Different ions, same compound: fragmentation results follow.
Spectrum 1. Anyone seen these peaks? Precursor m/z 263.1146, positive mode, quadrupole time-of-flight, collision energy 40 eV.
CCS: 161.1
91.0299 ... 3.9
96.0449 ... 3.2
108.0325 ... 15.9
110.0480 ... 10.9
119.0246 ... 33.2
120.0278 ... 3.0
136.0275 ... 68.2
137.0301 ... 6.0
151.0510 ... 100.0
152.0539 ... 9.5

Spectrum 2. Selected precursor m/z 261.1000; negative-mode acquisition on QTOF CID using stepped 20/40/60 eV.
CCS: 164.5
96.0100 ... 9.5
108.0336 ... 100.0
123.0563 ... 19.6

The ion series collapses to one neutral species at 262.1073 from 263.1146 as [M+H]+, 262.1073 from 261.1000 as [M-H]-.
FORMULA	C12H14N4O3
FRAGMENTS	from the [M+H]+ precursor, 151.0510 C7H7N2O2+; 136.0275 C6H4N2O2+; 119.0246 C6H3N2O+; 110.0480 C5H6N2O+; 108.0325 C5H4N2O+
SMILES	COc1ccc(NC(=O)NCc2cc(C)no2)cn1
